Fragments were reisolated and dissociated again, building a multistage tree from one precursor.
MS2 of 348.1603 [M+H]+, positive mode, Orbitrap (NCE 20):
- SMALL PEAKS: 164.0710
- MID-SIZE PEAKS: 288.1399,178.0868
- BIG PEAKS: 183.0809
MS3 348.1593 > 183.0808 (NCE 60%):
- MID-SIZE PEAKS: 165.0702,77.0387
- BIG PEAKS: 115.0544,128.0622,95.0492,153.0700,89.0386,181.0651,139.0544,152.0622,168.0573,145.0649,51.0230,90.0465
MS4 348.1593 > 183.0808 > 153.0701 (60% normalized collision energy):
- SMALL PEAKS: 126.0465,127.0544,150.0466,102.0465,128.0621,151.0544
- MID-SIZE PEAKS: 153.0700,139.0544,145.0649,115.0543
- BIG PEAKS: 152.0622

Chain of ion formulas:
C22H22NO3+ -(C9H11NO2)-> C13H11O+ -(CH2O)-> C12H9+
Neutral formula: C22H21NO3
What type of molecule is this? Phenylmethylamines
Assigned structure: O=C(O)CCc1ccc(NCc2cccc(Oc3ccccc3)c2)cc1
